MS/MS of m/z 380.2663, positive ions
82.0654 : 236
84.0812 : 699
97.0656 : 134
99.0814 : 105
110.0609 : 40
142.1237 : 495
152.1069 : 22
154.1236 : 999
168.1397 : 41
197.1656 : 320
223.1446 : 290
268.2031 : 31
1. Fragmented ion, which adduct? [M+H]+
2. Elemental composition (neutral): C19H33N5O3
3. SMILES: CCNC(=O)N1CCC(NC(c2nc(C(C)C)no2)C2CCOCC2)CC1
4. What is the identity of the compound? N-ethyl-4-{[(oxan-4-yl)[3-(propan-2-yl)-1,2,4-oxadiazol-5-yl]methyl]amino}piperidine-1-carboxamide
5. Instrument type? Bruker timsTOF Pro 2
6. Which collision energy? 40 eV
7. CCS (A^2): 193.2
